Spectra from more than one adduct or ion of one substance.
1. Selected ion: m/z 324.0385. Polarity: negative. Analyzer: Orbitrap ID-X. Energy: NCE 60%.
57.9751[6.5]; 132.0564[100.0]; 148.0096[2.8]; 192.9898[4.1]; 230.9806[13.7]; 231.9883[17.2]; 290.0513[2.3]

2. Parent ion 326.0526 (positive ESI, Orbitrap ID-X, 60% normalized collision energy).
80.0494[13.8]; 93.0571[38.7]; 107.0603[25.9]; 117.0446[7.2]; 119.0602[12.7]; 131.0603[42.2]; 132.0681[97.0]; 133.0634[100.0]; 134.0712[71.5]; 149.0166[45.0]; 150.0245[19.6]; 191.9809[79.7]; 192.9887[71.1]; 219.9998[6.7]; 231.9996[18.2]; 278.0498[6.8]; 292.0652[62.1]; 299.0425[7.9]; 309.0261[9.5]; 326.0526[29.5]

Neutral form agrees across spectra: 325.0458 from 324.0385 as [M-H]-, 325.0453 from 326.0526 as [M+H]+.
Formula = C15H11N5S2
Fragments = from the [M-H]- precursor, 231.9883 C9H4N4S2-; 230.9806 C9H3N4S2-
Smiles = Cc1ccncc1Nc1nc(-c2ccc3nsnc3c2)cs1
